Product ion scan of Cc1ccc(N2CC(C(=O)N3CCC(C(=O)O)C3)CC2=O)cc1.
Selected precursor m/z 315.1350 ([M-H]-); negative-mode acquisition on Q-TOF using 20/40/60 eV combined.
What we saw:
strong (>30%): 315.1347 152.0716 98.0240
medium (5-30%): 114.0567
weak (<5%): 285.1258 70.0297
Collision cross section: 188.8
